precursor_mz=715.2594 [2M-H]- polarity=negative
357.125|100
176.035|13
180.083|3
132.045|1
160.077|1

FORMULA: C19H19FN2O4
GROUPS: carboxylic acid; urea; benzene ring; morpholine; aryl fluoride
SMILES: O=C(O)c1cccc(CNC(=O)N2CCOC(c3ccc(F)cc3)C2)c1
NAME: 3-({[2-(4-fluorophenyl)morpholine-4-carbonyl]amino}methyl)benzoic acid
INSTRUMENT: Bruker timsTOF Pro 2
COLLISION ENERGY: 40 eV
CCS: 263.9
